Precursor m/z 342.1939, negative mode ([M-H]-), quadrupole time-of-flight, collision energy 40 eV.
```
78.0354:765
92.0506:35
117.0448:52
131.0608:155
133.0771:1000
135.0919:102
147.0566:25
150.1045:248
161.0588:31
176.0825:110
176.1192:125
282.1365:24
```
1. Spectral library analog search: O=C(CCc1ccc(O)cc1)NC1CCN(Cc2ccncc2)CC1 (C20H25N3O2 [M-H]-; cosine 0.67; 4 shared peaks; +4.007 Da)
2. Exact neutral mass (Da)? 343.2008
3. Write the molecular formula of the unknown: C18H25N5O2
4. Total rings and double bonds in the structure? 9
5. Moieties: methoxy, urea, pyridine, pyrimidine
6. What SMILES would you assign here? COCCN(Cc1cccnc1)C(=O)Nc1cnc(C(C)(C)C)nc1
7. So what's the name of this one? 1-(2-tert-butylpyrimidin-5-yl)-3-(2-methoxyethyl)-3-[(pyridin-3-yl)methyl]urea
